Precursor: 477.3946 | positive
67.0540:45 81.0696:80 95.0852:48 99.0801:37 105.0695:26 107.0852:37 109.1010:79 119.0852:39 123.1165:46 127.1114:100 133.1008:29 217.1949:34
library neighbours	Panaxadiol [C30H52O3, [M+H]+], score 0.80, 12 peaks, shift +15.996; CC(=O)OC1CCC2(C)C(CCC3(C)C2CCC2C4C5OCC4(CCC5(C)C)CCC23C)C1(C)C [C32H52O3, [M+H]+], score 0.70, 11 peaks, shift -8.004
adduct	[M+H]+
formula	C30H52O4
fragments	127.1114 C8H15O+, 123.1165 C9H15+, 119.0852 C9H11+, 109.1010 C8H13+, 99.0801 C6H11O+, 95.0852 C7H11+, 81.0696 C6H9+, 67.0540 C5H7+
class	Lipids and lipid-like molecules > Prenol lipids > Terpene glycosides
np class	Terpenoids / Triterpenoids
name	Panaxatriol
smiles	CC1(C)CCCC(C)(C2CCC3(C)C2C(O)CC2C4(C)CCC(O)C(C)(C)C4C(O)CC23C)O1
instrument	Orbitrap ID-X, MSn scans merged into one pseudo-MS2
collision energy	NCE 20/30/40/60 merged
